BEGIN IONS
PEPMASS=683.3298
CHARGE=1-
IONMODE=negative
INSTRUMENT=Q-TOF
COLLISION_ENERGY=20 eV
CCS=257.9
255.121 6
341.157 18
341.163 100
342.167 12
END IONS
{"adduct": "[2M-H]-", "formula": "C18H22N4O3", "fragments": "341.163 C18H21N4O3-"}
